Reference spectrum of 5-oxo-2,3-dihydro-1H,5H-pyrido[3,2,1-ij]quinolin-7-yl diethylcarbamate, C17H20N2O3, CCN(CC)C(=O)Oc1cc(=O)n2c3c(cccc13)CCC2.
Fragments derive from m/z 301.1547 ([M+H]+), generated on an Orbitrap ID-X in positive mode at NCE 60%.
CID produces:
| Peak m/z | int | Ion |
| --- | --- | --- |
| 44.013 | 26 |  |
| 72.044 | 100 | C3H6NO+ |
| 100.075 | 25 | C5H10NO+ |
| 190.077 | 2 |  |
| 202.086 | 5 | C12H12NO2+ |
